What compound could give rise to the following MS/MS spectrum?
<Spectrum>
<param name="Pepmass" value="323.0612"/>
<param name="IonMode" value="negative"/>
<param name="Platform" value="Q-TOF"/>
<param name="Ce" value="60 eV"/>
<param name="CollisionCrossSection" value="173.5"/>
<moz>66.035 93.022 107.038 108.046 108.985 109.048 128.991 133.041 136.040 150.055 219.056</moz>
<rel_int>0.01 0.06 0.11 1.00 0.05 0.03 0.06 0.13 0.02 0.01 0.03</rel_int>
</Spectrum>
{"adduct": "[M-H]-", "formula": "C15H14ClFN2O3", "smiles": "Cc1cc(=O)c(C(=O)NC(CO)c2ccc(Cl)c(F)c2)c[nH]1"}
